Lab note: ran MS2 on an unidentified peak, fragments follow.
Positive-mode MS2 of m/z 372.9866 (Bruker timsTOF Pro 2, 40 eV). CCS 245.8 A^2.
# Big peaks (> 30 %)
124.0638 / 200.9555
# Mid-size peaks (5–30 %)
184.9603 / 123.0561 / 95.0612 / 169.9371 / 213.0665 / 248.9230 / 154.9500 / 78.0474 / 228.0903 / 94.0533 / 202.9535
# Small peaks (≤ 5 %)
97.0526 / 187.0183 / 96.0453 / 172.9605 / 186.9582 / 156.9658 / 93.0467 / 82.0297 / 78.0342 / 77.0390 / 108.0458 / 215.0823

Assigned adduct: [M+H]+. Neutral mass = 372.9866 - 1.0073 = 371.9793 Da.
Elemental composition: C13H13BrN2O4S, +3.7 ppm, RDBE 8.
Diagnostic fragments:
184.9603 C7H6BrO+, loss of C6H8N2O3S
169.9371 C6H3BrO+, loss of C7H11N2O3S
124.0638 C6H8N2O+, loss of C7H6BrO3S
123.0561 C6H7N2O+, loss of C7H7BrO3S
95.0612 C5H7N2+, loss of C8H7BrO4S
Conclusion: 2-bromo-4-methoxy-N-(4-methoxypyridin-2-yl)benzene-1-sulfonamide, C13H13BrN2O4S, COc1ccnc(NS(=O)(=O)c2ccc(OC)cc2Br)c1.
